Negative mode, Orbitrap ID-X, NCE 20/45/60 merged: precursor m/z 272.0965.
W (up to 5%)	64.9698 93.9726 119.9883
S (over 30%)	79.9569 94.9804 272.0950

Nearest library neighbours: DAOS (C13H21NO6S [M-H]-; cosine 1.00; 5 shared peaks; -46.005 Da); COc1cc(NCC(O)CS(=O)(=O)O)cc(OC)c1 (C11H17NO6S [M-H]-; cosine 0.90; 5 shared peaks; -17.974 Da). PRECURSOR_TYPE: [M-H]-. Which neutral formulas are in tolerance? C12H19NO4S (+1.1 ppm), C15H16ClN3 (+1.8 ppm), C7H20ClN5O2S (+4.2 ppm); 12 CHNOPSFCl formulas within 5 ppm. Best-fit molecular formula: C12H19NO4S. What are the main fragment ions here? 94.9804 CH3O3S-, 79.9569 O3S-. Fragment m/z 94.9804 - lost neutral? C11H15NO. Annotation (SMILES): C(C(O)CS(=O)(=O)O)N(CC)c1cccc(C)c1.
